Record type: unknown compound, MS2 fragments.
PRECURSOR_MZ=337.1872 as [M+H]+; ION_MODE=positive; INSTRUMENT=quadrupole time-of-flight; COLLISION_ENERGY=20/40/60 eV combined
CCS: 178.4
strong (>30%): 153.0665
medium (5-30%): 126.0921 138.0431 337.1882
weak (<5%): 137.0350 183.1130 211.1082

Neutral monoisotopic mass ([M+H]+): 337.1872 - 1.0073 = 336.1799 Da
Of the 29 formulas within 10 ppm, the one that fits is C16H24N4O4 (+0.5 ppm, RDBE 7).
Proposed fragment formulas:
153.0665 C7H9N2O2+, loss of C9H16N2O2
138.0431 C6H6N2O2+, loss of C10H19N2O2
137.0350 C6H5N2O2+, loss of C10H20N2O2
126.0921 C7H12NO+, loss of C9H13N3O3
Possible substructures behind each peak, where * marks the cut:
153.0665 *C(=O)c1c(C)nn(C)c1OC
126.0921 *N1CC2COCCC2(*)C1
Conclusion: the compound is CNC(=O)C12CCOCC1CN(C(=O)c1c(C)nn(C)c1OC)C2, formula C16H24N4O4.
